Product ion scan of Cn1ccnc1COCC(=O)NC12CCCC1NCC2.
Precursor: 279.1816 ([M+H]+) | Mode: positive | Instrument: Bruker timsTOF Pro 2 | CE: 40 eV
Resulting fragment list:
strong (>30%): 95.061 [C5H7N2+]
medium (5-30%): 110.096 [C7H12N+] 111.056 [C5H7N2O+] 183.114 [C9H15N2O2+]
weak (<5%): 97.076 [C5H9N2+] 122.096 [C8H12N+] 197.129 [C10H17N2O2+]
